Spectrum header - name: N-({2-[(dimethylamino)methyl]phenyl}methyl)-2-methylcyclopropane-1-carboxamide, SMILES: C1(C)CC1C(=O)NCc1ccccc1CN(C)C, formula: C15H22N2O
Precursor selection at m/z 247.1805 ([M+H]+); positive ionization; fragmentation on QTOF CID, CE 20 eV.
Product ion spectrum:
[
83.049,20 (C5H7O+)
105.071,5 (C8H9+)
120.082,86 (C8H10N+)
148.113,12 (C10H14N+)
202.123,58 (C13H16NO+)
247.181,100 (C15H23N2O+)
]
CCS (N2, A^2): 158.0
